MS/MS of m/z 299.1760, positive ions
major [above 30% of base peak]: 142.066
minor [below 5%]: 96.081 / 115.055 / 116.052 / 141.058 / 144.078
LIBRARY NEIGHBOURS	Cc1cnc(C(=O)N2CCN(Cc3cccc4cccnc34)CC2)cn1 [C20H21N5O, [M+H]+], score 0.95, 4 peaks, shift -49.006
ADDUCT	[M+H]+
NEUTRAL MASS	298.1681
FORMULA	C18H22N2O2
PRECURSOR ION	C18H23N2O2+
FRAGMENTS	142.066 C10H8N+
SMILES	O=C(O)CC1CCCN(Cc2cccc3cccnc23)CC1
NAME	2-{1-[(quinolin-8-yl)methyl]azepan-4-yl}acetic acid
INSTRUMENT	Bruker timsTOF Pro 2
COLLISION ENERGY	40 eV
CCS	168.0
